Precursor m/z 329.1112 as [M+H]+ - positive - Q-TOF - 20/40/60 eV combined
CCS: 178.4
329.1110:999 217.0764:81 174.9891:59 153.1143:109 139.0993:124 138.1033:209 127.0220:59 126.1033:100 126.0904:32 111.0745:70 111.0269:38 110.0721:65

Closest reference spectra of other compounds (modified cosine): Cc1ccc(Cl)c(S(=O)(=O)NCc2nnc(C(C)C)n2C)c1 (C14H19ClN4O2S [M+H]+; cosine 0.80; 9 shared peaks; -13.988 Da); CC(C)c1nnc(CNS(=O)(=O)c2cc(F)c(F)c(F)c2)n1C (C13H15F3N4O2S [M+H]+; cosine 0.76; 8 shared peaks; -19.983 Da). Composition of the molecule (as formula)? C13H20N4O2S2. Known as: 4,5-dimethyl-N-{[4-methyl-5-(propan-2-yl)-4H-1,2,4-triazol-3-yl]methyl}thiophene-2-sulfonamide. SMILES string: Cc1cc(S(=O)(=O)NCc2nnc(C(C)C)n2C)sc1C.
